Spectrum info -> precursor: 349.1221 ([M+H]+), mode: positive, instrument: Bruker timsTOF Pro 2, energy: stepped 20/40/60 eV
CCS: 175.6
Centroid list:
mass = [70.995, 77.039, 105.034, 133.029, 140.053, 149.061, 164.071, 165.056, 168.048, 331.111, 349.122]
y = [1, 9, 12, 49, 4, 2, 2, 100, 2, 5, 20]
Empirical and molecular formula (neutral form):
C17H20N2O4S
RDB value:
9
Write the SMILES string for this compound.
COc1ccc(CNC(=O)Cc2csc(C(C)C)n2)cc1C(=O)O
Identify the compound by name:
2-methoxy-5-({2-[2-(propan-2-yl)-1,3-thiazol-4-yl]acetamido}methyl)benzoic acid
